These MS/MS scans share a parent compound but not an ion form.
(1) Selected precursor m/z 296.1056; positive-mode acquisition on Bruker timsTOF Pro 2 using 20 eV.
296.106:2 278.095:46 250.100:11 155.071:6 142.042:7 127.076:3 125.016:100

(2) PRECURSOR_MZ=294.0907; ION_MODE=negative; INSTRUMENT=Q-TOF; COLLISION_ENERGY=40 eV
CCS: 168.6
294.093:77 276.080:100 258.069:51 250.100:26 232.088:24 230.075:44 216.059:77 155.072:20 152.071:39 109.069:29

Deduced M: 295.0983 from 296.1056 as [M+H]+, 295.0980 from 294.0907 as [M-H]-.
{"formula": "C15H18ClNO3", "fragments": "from the [M-H]- precursor, 276.080 C15H15ClNO2-; 258.069 C15H13ClNO-; 230.075 C14H13ClN-; 216.059 C13H11ClN-; 152.071 C8H10NO2-", "smiles": "O=C(O)C1CCCC(C(=O)NCc2ccccc2Cl)C1"}
